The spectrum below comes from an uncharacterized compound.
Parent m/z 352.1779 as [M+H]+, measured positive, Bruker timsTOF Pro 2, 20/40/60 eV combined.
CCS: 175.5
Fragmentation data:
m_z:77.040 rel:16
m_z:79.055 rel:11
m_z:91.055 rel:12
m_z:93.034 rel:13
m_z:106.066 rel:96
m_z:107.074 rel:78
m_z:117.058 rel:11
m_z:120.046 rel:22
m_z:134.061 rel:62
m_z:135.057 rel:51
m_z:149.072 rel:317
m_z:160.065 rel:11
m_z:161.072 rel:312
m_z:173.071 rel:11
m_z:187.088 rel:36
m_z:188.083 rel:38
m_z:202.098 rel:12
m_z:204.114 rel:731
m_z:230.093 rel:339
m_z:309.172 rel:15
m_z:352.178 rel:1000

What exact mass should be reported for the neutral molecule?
351.1695
Product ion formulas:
230.093 C12H12N3O2+; 204.114 C11H14N3O+; 161.072 C9H9N2O+; 149.072 C8H9N2O+; 135.057 C7H7N2O+; 134.061 C8H8NO+; 107.074 C7H9N+; 106.066 C7H8N+
m/z 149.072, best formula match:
C8H9N2O+
Name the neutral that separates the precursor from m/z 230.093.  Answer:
C7H10N2
Which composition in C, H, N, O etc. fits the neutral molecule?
C19H21N5O2
Substructures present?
urea, benzene ring, pyridine, piperazine
Assigned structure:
Cc1cncc(CNC(=O)N2CCN(c3nc4ccccc4o3)CC2)c1
